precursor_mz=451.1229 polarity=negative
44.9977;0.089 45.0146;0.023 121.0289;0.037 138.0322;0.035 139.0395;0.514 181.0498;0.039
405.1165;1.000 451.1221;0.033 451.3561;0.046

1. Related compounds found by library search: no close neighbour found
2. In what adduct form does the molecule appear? [M+HCOO]-
3. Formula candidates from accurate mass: C13H27FN2O7S2 (+0.8 ppm), C15H24FN4O4PS (+1.7 ppm), C22H19FN4OS (-4.1 ppm), C20H22O9 (-4.1 ppm); 93 CHNOPSFCl formulas within 5 ppm
4. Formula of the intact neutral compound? C20H22O9
5. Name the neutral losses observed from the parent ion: CH2O2 (formic acid from the adduct) to 405.1165
6. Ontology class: Organooxygen compounds / Carbohydrates and carbohydrate conjugates
7. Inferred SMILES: O=C(OCC1OC(Oc2ccc(O)cc2CO)C(O)C(O)C1O)c1ccccc1
8. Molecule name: Nigracin
9. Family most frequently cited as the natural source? Salicaceae
10. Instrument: Orbitrap ID-X
11. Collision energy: NCE 15%
